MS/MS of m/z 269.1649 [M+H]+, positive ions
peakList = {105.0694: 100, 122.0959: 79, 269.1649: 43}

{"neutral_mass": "268.1576", "formula": "C17H20N2O", "smiles": "O=C(NCCc1ccccc1)NCCc1ccccc1", "name": "1,3-Diphenethylurea", "instrument": "Orbitrap ID-X", "collision_energy": "20% (normalized)"}
